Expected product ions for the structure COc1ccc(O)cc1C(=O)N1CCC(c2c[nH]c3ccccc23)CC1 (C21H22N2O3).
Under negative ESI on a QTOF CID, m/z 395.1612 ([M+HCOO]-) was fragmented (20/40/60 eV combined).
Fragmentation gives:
>30%: 349.1550 [C21H21N2O3-] 334.1317 [C20H18N2O3-]
5-30%: 142.0667 [C10H8N-] 333.1249 [C20H17N2O3-]
<5%: 178.0509 [C9H8NO3-] 165.0426 [C8H7NO3-] 197.1086 [C13H13N2-]
CCS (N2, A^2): 194.2
